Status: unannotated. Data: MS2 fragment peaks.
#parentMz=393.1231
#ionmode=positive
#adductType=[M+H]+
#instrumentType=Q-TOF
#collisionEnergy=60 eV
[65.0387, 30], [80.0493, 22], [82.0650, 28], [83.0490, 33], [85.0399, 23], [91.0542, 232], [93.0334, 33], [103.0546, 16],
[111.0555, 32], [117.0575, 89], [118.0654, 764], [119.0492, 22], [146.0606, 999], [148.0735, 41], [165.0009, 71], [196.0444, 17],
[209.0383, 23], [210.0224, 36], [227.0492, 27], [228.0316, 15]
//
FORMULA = C17H20N4O5S
GROUPS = lactam; sulfonamide; benzene ring
SMILES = Cc1noc(C2CCC(CNS(=O)(=O)c3ccc4c(c3)C(=O)NCC4)O2)n1
